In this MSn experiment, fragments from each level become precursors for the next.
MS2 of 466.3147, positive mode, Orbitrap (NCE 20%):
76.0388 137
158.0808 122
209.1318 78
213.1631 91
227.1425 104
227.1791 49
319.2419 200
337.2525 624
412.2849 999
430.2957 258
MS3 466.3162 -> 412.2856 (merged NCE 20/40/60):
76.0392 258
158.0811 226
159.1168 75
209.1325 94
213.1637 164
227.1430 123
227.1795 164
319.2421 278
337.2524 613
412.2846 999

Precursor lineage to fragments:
C26H44NO6+ -(H6O3)-> C26H38NO3+
Fragmented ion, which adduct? [M+H]+. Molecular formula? C26H43NO6. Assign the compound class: Bile acids, alcohols and derivatives. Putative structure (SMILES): C12(C)C(O)CC3C(C(O)CC4CC(O)CCC43C)C1CCC2C(C)CCC(=O)NCC(=O)O. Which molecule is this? Glycocholic acid. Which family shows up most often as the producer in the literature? Hominidae.
